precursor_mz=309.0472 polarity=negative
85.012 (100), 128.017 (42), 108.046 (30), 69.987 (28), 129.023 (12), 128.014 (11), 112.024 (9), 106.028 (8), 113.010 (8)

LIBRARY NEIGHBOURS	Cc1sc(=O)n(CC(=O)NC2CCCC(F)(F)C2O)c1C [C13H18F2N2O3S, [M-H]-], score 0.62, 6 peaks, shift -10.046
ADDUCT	[M-H]-
CANDIDATE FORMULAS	C14H15ClN2O2S (+0.6 ppm), C14H12ClF5 (-0.9 ppm), C7H6F4N8O2 (-1.6 ppm), C18H12FO2P (-4.6 ppm), C7H11F5N4O2S (+7.1 ppm); 80 CHNOPSFCl formulas within 10 ppm
FORMULA	C14H15ClN2O2S
FRAGMENTS	128.017 C5H6NOS-, 112.024 C5H6NS-
SMILES	Cc1sc(=O)n(CC(=O)NCc2cccc(Cl)c2)c1C
INSTRUMENT	Bruker timsTOF Pro 2
COLLISION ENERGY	60 eV
CCS	171.1
